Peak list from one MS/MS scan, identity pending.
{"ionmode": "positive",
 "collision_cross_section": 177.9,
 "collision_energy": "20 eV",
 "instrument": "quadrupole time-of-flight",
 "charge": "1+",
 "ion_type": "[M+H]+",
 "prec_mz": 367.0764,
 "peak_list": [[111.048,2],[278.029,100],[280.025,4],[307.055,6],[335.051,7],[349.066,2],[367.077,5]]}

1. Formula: C16H15FN2O5S
2. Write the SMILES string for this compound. COC(=O)CNC(=O)c1cccc(S(=O)(=O)Nc2ccc(F)cc2)c1
